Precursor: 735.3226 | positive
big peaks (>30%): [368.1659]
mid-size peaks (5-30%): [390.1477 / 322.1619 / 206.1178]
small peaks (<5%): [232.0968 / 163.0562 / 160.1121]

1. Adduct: [2M+H]+
2. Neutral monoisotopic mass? 367.1584
3. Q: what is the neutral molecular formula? C22H22FNO3
4. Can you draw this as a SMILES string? OC(=O)C1(c2ccccc2)CCN(C(=O)C2CC2c2ccc(F)cc2)CC1
5. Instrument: Bruker timsTOF Pro 2
6. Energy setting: 40 eV
7. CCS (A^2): 262.9
